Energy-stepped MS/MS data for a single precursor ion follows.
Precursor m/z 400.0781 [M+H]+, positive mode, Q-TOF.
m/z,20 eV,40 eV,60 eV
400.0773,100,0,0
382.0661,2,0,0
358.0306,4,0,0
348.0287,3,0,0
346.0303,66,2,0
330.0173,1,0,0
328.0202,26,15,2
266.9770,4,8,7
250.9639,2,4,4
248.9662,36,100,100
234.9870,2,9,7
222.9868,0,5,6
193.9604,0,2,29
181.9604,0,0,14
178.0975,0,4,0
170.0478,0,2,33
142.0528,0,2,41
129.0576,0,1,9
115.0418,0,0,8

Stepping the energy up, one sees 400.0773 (C18H19BrN5O+) lose its lead to 248.9662 (C10H6BrN2O+).
Fragments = 346.0303 C14H13BrN5O+; 328.0202 C14H11BrN5+; 248.9662 C10H6BrN2O+; 170.0478 C8H4N5+; 142.0528 C9H6N2+
Formula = C18H18BrN5O
Smiles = Cc1cnn(CC2CC2)c1NC(=O)c1cn(-c2ccc(Br)cc2)cn1
